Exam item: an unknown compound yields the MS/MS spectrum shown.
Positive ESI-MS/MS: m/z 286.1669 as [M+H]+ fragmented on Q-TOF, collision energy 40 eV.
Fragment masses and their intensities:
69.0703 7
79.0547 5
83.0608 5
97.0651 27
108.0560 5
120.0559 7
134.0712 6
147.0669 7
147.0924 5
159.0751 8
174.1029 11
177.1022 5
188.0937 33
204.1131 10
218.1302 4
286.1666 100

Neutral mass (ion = [M+H]+): 286.1669 - 1.0073 = 285.1596 Da.
10 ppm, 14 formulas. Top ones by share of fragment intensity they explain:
C12H20FN5O2 -1.7 ppm, 58%
C15H19N5O +2.3 ppm, 95%
C13H24N3O2P -3.5 ppm, 80%
C14H24ClN3O -4.1 ppm, 64%
C14H23NO5 +7.0 ppm, 63%
C15H19N5O was retained as the molecular formula: +2.3 ppm, RDBE 9, best fragment agreement.
My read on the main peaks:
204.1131 C11H14N3O+, loss of C4H6N2
188.0937 C9H10N5+, loss of C6H10O
174.1029 C10H12N3+, loss of C5H8N2O
147.0669 C7H7N4+, loss of C8H13NO
97.0651 C6H9O+, loss of C9H11N5
So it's Cc1nccn1-c1cncc(N2CCC3(CCOC3)C2)n1, which fits C15H19N5O.
